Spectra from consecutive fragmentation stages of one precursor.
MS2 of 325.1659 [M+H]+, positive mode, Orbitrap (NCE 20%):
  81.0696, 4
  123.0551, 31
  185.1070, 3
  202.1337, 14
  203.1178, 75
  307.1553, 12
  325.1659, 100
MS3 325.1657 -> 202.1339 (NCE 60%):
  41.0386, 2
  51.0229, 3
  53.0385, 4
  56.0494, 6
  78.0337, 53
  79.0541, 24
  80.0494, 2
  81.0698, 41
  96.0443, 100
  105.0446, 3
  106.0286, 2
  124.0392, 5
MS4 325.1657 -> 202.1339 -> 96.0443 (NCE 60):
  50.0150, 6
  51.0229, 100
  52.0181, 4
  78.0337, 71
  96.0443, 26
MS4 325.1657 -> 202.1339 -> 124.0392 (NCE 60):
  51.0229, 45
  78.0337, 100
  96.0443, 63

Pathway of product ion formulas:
C18H21N4O2+ -(C6H5NO2)-> C12H16N3+
{"formula": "C18H20N4O2", "smiles": "O=C(NC1CCCCC1NC(=O)c1ccccn1)c1ccccn1"}
